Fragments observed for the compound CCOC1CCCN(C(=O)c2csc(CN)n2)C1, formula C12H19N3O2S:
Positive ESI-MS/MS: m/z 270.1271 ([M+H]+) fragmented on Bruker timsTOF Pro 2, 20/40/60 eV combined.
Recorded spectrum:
+++ (over 30%): [270.127 [C12H20N3O2S+] 224.086 [C10H14N3OS+] 207.059 [C10H11N2OS+] 141.012 [C5H5N2OS+] 111.985 [C4H2NOS+]]
++ (5 to 30%): [209.075 [C10H13N2OS+] 195.059 [C9H11N2OS+] 170.038 [C6H8N3OS+] 126.001 [C5H4NOS+] 98.007 [C4H4NS+] 83.990 [C3H2NS+]]
+ (up to 5%): [84.081 [C5H10N+] 82.066 [C5H8N+]]
